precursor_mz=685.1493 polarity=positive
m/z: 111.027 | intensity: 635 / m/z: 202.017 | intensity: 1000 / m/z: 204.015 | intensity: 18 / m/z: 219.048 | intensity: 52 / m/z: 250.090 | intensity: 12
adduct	[2M+H]+
formula	C14H18N2O4S2
smiles	CNS(=O)(=O)c1cc(C(=O)N(C)Cc2sccc2C)c(C)o1
instrument	Bruker timsTOF Pro 2
collision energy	60 eV
ccs	247.1
